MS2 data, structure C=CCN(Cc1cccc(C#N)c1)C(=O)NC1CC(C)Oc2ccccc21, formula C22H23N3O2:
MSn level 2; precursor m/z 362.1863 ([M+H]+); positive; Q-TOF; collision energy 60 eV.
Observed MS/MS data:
71.0497 22 / 91.0553 100 / 108.0663 6 / 116.0479 28 / 116.0640 8 / 129.0521 12 / 129.0698 5 / 132.0584 8 / 197.1489 6 / 252.0788 2
CCS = 269.4
